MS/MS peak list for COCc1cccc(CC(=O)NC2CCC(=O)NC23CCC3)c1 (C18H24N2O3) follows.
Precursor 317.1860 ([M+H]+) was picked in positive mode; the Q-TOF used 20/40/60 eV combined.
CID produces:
major:
285.161 [C17H21N2O2+]
moderate:
105.071 [C8H9+], 131.050 [C9H7O+], 136.077 [C8H10NO+], 138.092 [C8H12NO+], 148.077 [C9H10NO+]
minor:
103.055 [C8H7+], 317.187 [C18H25N2O3+]
CCS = 167.4
